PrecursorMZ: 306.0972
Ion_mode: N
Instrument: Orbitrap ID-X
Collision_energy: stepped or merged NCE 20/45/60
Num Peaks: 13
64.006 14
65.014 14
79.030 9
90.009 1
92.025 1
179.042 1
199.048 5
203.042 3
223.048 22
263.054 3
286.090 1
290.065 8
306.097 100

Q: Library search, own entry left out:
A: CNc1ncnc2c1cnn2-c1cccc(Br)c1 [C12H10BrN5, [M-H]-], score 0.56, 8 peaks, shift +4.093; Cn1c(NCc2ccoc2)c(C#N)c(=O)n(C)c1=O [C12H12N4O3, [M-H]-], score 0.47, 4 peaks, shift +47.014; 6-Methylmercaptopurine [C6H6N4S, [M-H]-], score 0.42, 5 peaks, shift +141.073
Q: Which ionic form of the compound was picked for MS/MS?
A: [M-H]-
Q: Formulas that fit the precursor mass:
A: C14H12F3N5 (0.0 ppm), C7H20F2N5O2PS (+0.4 ppm), C11H19ClFN5S (+3.6 ppm); 17 CHNOPSFCl formulas within 5 ppm
Q: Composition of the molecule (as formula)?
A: C14H12F3N5
Q: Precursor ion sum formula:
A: C14H11F3N5-
Q: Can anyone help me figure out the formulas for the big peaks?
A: 290.065 C13H7F3N5-
Q: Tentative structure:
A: Cn1ncc2c(Nc3cccc(CC(F)(F)F)c3)ncnc21
